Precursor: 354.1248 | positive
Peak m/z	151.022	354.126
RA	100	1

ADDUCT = [M+Na]+
FORMULA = C17H21N3O2S
SMILES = CC(C)c1nc(C2CCCN2C(=O)c2cc3c(s2)CCC3)no1
NAME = 3-(1-{4H,5H,6H-cyclopenta[b]thiophene-2-carbonyl}pyrrolidin-2-yl)-5-(propan-2-yl)-1,2,4-oxadiazole
INSTRUMENT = Bruker timsTOF Pro 2
COLLISION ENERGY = 40 eV
CCS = 193.7
